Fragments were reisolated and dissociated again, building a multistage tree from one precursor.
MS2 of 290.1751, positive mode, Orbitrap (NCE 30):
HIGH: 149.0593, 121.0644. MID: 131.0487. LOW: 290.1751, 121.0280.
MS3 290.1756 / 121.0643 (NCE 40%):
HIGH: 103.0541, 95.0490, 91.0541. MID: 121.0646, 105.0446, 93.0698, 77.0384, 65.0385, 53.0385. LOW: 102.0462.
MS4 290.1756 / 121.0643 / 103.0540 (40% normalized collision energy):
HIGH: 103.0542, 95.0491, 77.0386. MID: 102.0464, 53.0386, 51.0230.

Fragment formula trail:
C17H24NO3+, minus C9H15NO2 gives C8H9O+, minus H2O gives C8H7+
{"adduct": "[M+H]+", "formula": "C17H23NO3", "smiles": "CCOc1ccccc1C(=O)N1CCOC2CCCCC21"}
